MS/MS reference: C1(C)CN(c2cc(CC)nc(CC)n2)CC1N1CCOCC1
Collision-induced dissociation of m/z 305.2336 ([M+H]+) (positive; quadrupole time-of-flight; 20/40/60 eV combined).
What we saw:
[112.076, 10%], [152.119, 26%], [154.123, 2%],
[164.119, 16%], [202.134, 3%], [204.150, 4%],
[218.166, 8%], [263.187, 8%], [305.235, 100%]
CCS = 181.8
